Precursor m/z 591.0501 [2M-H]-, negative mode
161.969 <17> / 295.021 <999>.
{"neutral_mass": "296.0289", "formula": "C12H12N2O3S2", "fragments": "295.021 C12H11N2O3S2-", "rdbe": "8", "smiles": "NS(=O)(=O)c1ccc(CNC(=O)c2ccccc2)s1", "instrument": "Bruker timsTOF Pro 2", "collision_energy": "20 eV", "ccs": "224.0"}
